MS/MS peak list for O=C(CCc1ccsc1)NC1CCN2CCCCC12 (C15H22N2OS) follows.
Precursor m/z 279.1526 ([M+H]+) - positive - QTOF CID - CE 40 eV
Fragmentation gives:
96.0812=36.0 = C6H10N+
97.0113=36.4 = C5H5S+
111.0269=16.1 = C6H7S+
122.0970=16.5 = C8H12N+
124.1126=100.0 = C8H14N+
141.1393=9.6 = C8H17N2+
277.1374=5.9
279.1534=6.7 = C15H23N2OS+
